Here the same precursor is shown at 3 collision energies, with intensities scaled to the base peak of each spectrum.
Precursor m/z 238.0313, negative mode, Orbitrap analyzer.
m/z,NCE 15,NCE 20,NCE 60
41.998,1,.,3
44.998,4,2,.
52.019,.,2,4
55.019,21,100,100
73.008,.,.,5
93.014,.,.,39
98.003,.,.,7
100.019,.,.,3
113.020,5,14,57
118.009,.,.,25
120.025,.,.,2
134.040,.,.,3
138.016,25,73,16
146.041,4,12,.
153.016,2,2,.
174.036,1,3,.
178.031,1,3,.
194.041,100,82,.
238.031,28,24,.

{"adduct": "[M-H]-", "fragments": "194.041 C10H6F2NO-, 146.041 C9H5FN-, 113.020 C6H3F2-, 93.014 C6H2F-", "formula": "C11H7F2NO3", "smiles": "O=C(O)Cc1coc(-c2ccc(F)c(F)c2)n1"}
